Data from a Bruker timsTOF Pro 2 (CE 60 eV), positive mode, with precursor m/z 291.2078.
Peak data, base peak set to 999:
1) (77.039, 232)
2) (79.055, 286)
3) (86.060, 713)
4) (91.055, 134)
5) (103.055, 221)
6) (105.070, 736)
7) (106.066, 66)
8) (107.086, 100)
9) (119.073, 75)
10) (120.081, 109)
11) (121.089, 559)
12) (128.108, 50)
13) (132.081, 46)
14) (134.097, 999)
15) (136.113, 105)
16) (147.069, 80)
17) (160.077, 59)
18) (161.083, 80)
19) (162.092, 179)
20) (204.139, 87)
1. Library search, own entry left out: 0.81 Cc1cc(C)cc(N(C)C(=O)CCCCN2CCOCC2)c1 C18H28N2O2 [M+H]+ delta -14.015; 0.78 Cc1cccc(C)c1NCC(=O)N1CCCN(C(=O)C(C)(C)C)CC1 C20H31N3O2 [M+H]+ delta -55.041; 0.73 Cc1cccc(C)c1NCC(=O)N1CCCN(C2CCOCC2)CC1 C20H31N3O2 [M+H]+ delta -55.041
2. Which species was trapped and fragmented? [M+H]+
3. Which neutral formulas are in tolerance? C15H31O3P (-1.9 ppm), C17H26N2O2 (+3.8 ppm), C12H24F2N6 (-8.7 ppm), C10H23FN8O (+9.1 ppm); 9 CHNOPSFCl formulas within 10 ppm
4. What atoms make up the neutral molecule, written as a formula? C17H26N2O2
5. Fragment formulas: 162.092 C10H12NO+, 134.097 C9H12N+, 121.089 C8H11N+, 105.070 C8H9+, 103.055 C8H7+, 91.055 C7H7+, 86.060 C4H8NO+, 77.039 C6H5+
6. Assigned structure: Cc1cc(C)cc(N(C)C(=O)CCCC(=O)NC(C)C)c1
